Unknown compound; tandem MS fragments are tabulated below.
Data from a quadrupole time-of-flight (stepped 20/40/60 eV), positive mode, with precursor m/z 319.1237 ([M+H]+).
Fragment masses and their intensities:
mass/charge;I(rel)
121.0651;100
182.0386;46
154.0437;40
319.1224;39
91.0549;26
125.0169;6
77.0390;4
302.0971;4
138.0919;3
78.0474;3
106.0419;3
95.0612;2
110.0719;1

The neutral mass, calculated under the [M+H]+ assumption, is 319.1237 - 1.0073 = 318.1164 Da.
10 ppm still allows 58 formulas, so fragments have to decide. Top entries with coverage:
C15H18N4O2S +4.3 ppm, 100%
C17H16F2N2O2 -4.9 ppm, 100%
C12H22N4O2S2 -6.3 ppm, 100%
C15H18N4O2S and C17H16F2N2O2 explain the fragments about equally well. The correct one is C15H18N4O2S (+4.3 ppm, RDBE 9).
So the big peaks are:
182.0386 C7H8N3OS+, loss of C8H11NO
154.0437 C6H8N3S+, loss of C9H11NO2
125.0169 C5H5N2S+, loss of C10H14N2O2
121.0651 C8H9O+, loss of C7H10N4OS
91.0549 C7H7+, loss of C8H12N4O2S; benzyl/tropylium
The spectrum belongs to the C15H18N4O2S compound COc1cccc(CNC(=O)CSc2nnc(C3CC3)[nH]2)c1.
